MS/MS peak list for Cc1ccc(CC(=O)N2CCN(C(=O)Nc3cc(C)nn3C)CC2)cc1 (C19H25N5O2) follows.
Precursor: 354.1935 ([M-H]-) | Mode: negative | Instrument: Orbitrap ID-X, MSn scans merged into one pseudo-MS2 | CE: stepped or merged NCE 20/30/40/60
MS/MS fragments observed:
INTENSE at m/z 222.136.
MODERATE at m/z 41.998 / 105.071 / 110.072 / 111.056 / 121.028 / 131.050 / 136.052 / 217.134 / 354.193.
FAINT at m/z 56.050 / 81.046 / 85.077 / 146.098.
